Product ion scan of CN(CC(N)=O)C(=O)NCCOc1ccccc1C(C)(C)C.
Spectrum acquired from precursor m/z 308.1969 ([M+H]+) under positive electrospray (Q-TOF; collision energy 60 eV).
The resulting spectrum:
162.0891:100 141.0661:55 121.0298:14 113.0805:88 113.0689:17[C5H9N2O+] 91.0538:88[C7H7+] 89.0725:42 79.0552:19
